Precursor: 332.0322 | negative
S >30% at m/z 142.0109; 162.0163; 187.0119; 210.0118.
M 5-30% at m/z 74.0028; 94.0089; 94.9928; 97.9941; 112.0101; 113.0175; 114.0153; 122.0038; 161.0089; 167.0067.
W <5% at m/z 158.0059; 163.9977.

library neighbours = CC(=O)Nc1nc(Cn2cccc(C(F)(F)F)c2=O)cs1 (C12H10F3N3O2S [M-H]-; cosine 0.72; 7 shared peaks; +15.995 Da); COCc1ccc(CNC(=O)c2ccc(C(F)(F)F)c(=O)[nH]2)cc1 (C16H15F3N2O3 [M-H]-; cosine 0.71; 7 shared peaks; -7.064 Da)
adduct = [M-H]-
formula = C12H10F3N3O3S
precursor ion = C12H9F3N3O3S-
groups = amide, alcohol, pyridine, thiazole, trifluoromethyl
smiles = O=C(Nc1nc(CCO)cs1)c1c[nH]c(=O)c(C(F)(F)F)c1
name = N-[4-(2-hydroxyethyl)-1,3-thiazol-2-yl]-6-oxo-5-(trifluoromethyl)-1,6-dihydropyridine-3-carboxamide
instrument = Bruker timsTOF Pro 2
collision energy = 60 eV
ccs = 182.8
